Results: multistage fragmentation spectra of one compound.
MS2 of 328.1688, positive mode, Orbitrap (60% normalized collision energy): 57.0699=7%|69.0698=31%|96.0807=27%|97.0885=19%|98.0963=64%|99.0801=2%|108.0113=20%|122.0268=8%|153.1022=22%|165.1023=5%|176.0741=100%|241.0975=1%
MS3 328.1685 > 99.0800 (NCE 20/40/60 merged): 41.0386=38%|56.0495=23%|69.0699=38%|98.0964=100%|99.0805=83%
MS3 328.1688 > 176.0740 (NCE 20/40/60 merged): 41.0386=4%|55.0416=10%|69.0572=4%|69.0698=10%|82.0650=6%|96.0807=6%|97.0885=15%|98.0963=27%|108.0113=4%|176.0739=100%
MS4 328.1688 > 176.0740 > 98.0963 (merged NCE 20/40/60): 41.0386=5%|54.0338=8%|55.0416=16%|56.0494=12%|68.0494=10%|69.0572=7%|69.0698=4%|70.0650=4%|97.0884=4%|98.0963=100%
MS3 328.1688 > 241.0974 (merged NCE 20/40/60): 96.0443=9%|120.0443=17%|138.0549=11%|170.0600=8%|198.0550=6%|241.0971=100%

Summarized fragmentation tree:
C15H26N3O3S+ -(C8H12N2O)-> C7H14NO2S+ -(CH2O2S)-> C6H12N+
1. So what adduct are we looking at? [M+H]+
2. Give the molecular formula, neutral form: C15H25N3O3S
3. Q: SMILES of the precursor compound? CC(C)(C)c1ccc(=O)n(CC2CCN(S(C)(=O)=O)CC2)n1
